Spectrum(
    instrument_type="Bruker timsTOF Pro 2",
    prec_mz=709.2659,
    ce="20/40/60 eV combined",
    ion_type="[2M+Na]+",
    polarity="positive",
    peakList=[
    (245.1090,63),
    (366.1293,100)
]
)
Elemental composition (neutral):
C15H25N3O2S2
Parent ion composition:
C30H50N6NaO4S4+
Inferred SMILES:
O=S(=O)(NC(C)C)N1CCCC(c2nc3c(s2)CCCC3)C1
